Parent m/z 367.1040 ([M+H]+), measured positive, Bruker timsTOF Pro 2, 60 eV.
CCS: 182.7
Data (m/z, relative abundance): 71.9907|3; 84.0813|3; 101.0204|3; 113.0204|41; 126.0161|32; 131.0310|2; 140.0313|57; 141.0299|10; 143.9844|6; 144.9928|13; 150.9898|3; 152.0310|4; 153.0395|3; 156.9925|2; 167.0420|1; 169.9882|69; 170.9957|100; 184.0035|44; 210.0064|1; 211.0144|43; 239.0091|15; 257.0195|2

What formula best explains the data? C16H16F2N4O2S. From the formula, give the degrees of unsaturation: 10. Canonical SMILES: c1(F)cc(F)cc(Nc2nc(C(=O)N(CC)C3CCNC3=O)cs2)c1. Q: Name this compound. 2-[(3,5-difluorophenyl)amino]-N-ethyl-N-(2-oxopyrrolidin-3-yl)-1,3-thiazole-4-carboxamide.
